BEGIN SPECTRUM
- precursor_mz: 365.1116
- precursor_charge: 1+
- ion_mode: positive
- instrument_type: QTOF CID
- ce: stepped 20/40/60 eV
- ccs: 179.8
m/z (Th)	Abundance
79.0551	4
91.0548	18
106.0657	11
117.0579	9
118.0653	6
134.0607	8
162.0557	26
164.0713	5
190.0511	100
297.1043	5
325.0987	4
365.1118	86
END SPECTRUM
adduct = [M+H]+
formula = C18H15F3N2O3
smiles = O=C(Nc1ccccc1CC(F)(F)F)c1cccc(N2CCOC2=O)c1
